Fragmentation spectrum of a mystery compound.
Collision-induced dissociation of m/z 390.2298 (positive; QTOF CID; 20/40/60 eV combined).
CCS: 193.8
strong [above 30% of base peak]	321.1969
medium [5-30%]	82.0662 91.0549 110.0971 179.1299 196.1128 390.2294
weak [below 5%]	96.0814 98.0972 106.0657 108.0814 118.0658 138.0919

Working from [M+H]+: M = 390.2298 - 1.0073 = 389.2225 Da.
For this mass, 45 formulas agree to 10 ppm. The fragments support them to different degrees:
C23H27N5O +2.5 ppm, 100%
C15H31N7O3S +4.1 ppm, 100%
C22H31NO5 +5.9 ppm, 100%
Both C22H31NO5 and C23H27N5O rationalize the MS/MS pattern to the same extent, and the correct formula is C23H27N5O (+2.5 ppm, RDBE 13).
The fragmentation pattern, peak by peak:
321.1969 C21H25N2O+, loss of C2H3N3
196.1128 C14H14N+, loss of C9H14N4O
179.1299 C9H15N4+, loss of C14H13NO
110.0971 C7H12N+, loss of C16H16N4O
91.0549 C7H7+, loss of C16H21N5O; benzyl/tropylium
Structural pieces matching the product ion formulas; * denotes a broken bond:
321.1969 *CC1CCN(CC(=O)Nc2ccccc2Cc2ccccc2)CC1
179.1299 *CN1CCC(Cn2ccnn2)CC1
110.0971 *CC1CCN(C*)CC1
91.0549 *Cc1ccccc1
Solution: N-(2-benzylphenyl)-2-{4-[(1H-1,2,3-triazol-1-yl)methyl]piperidin-1-yl}acetamide (C23H27N5O), SMILES O=C(CN1CCC(Cn2ccnn2)CC1)Nc1ccccc1Cc1ccccc1.
